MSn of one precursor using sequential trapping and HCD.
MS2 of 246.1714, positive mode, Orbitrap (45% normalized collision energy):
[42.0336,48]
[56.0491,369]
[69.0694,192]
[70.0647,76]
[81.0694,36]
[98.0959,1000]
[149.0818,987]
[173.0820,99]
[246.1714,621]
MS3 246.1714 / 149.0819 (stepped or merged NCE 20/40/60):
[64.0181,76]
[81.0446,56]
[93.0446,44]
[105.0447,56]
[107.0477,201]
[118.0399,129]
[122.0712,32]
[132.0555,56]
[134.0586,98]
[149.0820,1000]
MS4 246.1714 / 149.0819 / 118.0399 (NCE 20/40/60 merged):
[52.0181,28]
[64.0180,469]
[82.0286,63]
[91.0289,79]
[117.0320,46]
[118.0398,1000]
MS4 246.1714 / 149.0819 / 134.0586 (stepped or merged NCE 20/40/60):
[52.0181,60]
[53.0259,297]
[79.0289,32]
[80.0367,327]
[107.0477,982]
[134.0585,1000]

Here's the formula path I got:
C13H20N5+, minus C6H11N gives C7H9N4+, minus CH5N gives C6H4N3+
C13H20N5+, minus C6H11N gives C7H9N4+, minus CH3 gives C6H6N4+
adduct	[M+H]+
formula	C13H19N5
smiles	CC1CCNCC1N(C)c1ncnc2[nH]ccc12
